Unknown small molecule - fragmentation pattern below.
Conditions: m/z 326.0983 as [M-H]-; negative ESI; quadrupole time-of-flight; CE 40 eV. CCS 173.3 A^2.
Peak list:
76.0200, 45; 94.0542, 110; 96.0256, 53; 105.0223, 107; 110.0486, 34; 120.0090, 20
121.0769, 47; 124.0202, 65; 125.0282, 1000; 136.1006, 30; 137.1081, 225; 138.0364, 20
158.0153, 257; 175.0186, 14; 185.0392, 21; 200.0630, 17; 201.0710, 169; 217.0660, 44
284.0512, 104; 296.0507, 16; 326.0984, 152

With [M-H]- as the ion type, we get M = 326.0983 + 1.0073 = 327.1056.
formula_candidates=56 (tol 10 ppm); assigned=C14H18FN3O3S; error=+0.9 ppm; rdbe=7
The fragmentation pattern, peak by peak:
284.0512 C11H11FN3O3S-, loss of propene (C3H6)
137.1081 C8H13N2-, loss of C6H4FNO3S
124.0202 C6H3FNO-, loss of C8H14N2O2S
105.0223 C6H3NO-, loss of C8H14FN2O2S
94.0542 C5H6N2-, loss of C9H11FNO3S
Structure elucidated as Cc1nn(C(C)C)c(C)c1S(=O)(=O)Nc1cc(O)ccc1F; its formula is C14H18FN3O3S.
